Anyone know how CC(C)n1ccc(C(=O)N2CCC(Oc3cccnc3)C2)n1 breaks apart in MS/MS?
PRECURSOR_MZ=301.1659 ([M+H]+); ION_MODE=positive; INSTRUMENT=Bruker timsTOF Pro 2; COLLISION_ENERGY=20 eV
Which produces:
M [5–30 %]	96.045 [C5H6NO+]	95.025 [C4H3N2O+]
S [> 30 %]	301.167 [C16H21N4O2+]	206.130 [C11H16N3O+]	137.072 [C7H9N2O+]
